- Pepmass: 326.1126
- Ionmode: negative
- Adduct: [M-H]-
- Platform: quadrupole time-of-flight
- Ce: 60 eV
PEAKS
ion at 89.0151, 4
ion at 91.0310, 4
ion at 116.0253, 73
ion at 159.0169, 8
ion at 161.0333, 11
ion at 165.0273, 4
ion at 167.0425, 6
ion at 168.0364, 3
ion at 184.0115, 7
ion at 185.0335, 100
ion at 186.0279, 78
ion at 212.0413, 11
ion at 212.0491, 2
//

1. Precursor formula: C15H15F3N3O2-
2. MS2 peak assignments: 186.0279 C7H3F3N3-; 185.0335 C8H4F3N2-; 116.0253 C6H2N3-
3. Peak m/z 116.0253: C6H2N3-
4. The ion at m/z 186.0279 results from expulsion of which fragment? C8H12O2
5. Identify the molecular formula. C15H16F3N3O2
6. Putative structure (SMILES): FC(F)(F)c1ccc(C#N)c(NC2CCOC3(CCOC3)C2)n1
